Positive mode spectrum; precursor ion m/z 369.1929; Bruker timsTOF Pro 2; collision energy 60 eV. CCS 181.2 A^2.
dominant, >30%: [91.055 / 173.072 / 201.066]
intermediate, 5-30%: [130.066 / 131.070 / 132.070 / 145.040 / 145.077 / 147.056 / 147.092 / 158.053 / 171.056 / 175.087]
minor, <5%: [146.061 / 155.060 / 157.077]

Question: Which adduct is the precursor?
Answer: [M+H]+
Question: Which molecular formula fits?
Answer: C20H24N4O3
Question: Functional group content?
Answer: amide; tertiary amine; urea; benzene ring; morpholine
Question: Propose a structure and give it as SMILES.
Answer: NC(=O)Nc1cccc(NC(=O)CC2CN(Cc3ccccc3)CCO2)c1
